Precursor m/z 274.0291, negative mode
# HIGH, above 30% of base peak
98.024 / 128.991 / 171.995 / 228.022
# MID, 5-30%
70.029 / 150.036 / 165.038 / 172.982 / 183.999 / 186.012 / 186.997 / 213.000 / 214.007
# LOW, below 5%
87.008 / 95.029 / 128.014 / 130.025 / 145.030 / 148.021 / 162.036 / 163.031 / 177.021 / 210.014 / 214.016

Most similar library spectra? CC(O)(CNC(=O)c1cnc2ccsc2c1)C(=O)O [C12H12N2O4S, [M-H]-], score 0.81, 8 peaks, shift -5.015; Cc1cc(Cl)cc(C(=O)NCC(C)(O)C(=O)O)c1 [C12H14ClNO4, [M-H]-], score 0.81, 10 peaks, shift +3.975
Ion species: [M-H]-
Exact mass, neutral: 275.0361
Formulas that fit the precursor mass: C11H11ClFNO4 (+1.1 ppm), C10H3F2N7O (-1.2 ppm), C6H12Cl2FN5O2 (+4.2 ppm), C6H14ClN3O5S (+7.7 ppm), C8H5N9OS (+9.5 ppm); 41 CHNOPSFCl formulas within 10 ppm
Formula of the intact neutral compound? C11H11ClFNO4
Mass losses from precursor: CH2O2 (formic acid (or H2O + CO)) to 228.022
Substructure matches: carboxylic acid, amide, alcohol, benzene ring, aryl fluoride, aryl chloride
Enter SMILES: CC(O)(CNC(=O)c1ccc(F)c(Cl)c1)C(=O)O
Which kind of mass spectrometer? Bruker timsTOF Pro 2
Collision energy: 40 eV
CCS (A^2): 157.9
